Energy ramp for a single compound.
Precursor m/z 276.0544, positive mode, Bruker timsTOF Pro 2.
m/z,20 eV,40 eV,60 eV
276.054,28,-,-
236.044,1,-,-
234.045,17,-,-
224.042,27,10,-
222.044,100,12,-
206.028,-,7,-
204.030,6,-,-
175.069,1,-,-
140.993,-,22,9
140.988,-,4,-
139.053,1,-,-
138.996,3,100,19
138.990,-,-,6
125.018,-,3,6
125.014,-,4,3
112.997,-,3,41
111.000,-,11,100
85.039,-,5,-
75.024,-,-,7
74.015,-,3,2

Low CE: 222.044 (C10H9ClN3O+) most intense. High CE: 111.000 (C6H4Cl+) most intense.
Precursor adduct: [M+H-NH3]+. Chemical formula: C13H13ClN4O2. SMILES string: c1(Cl)cccc(C(=O)Nc2ccn(CCC(N)=O)n2)c1.
